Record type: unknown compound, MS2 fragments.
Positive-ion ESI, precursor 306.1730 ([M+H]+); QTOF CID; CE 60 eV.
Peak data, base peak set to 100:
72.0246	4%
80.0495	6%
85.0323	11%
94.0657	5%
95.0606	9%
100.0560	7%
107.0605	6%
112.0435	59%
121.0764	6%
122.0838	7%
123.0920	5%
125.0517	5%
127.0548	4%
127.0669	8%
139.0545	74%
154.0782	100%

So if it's [M+H]+, the molecule itself is 306.1730 - 1.0073 = 305.1657 Da.
Of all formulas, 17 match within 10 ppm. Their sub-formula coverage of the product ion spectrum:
C15H20FN5O +1.8 ppm, 100%
C12H21F2N5O2 -2.0 ppm, 75%
C10H23N7O2S +7.6 ppm, 89%
m/z 127.0669 -> C6H8FN2+ (from C15H20FN5O); no match within C10H23N7O2S.
Top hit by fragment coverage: C15H20FN5O [+1.8 ppm, RDBE 8]
Reading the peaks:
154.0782 C7H9FN3+, loss of C8H12N2O
127.0669 C6H8FN2+, loss of C9H13N3O
125.0517 C6H6FN2+, loss of C9H15N3O
123.0920 C7H11N2+, loss of C8H10FN3O
121.0764 C7H9N2+, loss of C8H12FN3O
112.0435 C5H5FN2+, loss of C10H16N3O
107.0605 C6H7N2+, loss of C9H14FN3O
95.0606 C5H7N2+, loss of C10H14FN3O
80.0495 C5H6N+, loss of C10H15FN4O
Here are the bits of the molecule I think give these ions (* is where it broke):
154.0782 *CNc1ncnc(CC)c1F
127.0669 *c1ncnc(CC)c1F
125.0517 *c1ncnc(CC)c1F
112.0435 *Cc1ncnc(*)c1F
All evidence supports C15H20FN5O with the connectivity n1(C)nccc1C1OCCC1CNc1ncnc(CC)c1F.
The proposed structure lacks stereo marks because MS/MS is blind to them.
